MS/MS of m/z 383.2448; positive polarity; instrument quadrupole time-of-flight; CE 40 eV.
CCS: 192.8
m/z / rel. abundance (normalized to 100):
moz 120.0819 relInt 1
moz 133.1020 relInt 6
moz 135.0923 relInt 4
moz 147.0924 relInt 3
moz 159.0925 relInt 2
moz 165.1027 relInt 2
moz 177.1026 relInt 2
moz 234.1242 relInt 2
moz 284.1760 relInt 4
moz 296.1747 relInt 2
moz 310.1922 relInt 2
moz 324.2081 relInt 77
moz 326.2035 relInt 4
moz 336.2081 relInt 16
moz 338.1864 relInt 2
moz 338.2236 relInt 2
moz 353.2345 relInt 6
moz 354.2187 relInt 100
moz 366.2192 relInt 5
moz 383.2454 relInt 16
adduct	[M+H]+
formula	C22H30N4O2
smiles	Cc1cccc(C)c1CCNC(=O)Cn1cnc2c1CCNC21CCOCC1
